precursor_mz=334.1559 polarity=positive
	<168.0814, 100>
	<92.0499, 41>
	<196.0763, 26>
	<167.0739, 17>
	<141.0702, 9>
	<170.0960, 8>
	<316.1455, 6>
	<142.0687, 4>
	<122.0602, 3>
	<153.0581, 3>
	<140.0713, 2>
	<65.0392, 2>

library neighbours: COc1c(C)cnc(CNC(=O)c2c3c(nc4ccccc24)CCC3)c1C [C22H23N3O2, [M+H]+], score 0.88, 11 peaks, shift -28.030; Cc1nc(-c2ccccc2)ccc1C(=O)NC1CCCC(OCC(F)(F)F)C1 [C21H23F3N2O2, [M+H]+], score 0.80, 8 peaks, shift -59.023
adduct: [M+H]+
neutral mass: 333.1477
formula: C20H19N3O2
fragments: 316.1455 C20H18N3O+, 196.0763 C13H10NO+, 170.0960 C12H12N+, 168.0814 C12H10N+, 167.0739 C12H9N+, 153.0581 C11H7N+, 122.0602 C7H8NO+, 92.0499 C6H6N+
smiles: COc1ccc(C)nc1NC(=O)c1cncc(-c2ccc(C)cc2)c1
instrument: Bruker timsTOF Pro 2
collision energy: 40 eV
ccs: 187.2
